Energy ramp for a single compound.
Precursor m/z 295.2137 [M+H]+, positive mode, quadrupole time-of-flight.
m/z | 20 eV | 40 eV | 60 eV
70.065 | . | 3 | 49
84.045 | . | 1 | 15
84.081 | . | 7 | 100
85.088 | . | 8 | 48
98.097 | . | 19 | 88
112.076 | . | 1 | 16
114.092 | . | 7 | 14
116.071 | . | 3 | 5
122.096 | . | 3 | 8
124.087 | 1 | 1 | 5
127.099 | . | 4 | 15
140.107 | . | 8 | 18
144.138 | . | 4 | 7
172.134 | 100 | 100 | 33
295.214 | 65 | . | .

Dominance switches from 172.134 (C9H18NO2+) to 84.081 (C5H10N+) across the collision energy range.
Fragments: 172.134 C9H18NO2+, 140.107 C8H14NO+, 114.092 C6H12NO+, 112.076 C6H10NO+, 98.097 C6H12N+, 85.088 C5H11N+, 84.081 C5H10N+, 84.045 C4H6NO+
Formula: C15H26N4O2
Name: 6-(methoxymethyl)-2,2-dimethyl-4-({5H,6H,7H,8H-[1,2,4]triazolo[4,3-a]pyridin-3-yl}methyl)morpholine
Smiles: COCC1CN(Cc2nnc3n2CCCC3)CC(C)(C)O1
